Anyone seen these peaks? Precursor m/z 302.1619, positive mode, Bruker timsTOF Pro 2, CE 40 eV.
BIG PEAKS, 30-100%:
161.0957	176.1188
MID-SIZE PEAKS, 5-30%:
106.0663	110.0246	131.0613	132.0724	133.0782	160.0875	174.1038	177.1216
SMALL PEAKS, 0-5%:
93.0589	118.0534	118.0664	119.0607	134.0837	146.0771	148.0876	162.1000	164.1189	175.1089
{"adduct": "[M+H]+", "formula": "C15H19N5O2", "smiles": "c1nc(C(=O)N2CCCC2c2ccc(N(C)C)nn2)c(C)o1", "name": "N,N-dimethyl-6-[1-(5-methyl-1,3-oxazole-4-carbonyl)pyrrolidin-2-yl]pyridazin-3-amine"}
